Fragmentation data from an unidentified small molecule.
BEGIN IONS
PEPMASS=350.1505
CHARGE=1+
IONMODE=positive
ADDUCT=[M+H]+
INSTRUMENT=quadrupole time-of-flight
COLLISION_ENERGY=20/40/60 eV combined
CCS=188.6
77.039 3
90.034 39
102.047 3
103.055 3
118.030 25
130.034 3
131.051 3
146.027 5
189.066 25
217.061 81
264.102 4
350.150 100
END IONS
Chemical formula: C20H19N3O3
Which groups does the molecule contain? amide; methoxy; benzene ring
Structural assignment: COCc1nnc(-c2cccc(C(=O)N3CCc4ccc(C)cc43)c2)o1
Name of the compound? 1-{3-[5-(methoxymethyl)-1,3,4-oxadiazol-2-yl]benzoyl}-6-methyl-2,3-dihydro-1H-indole
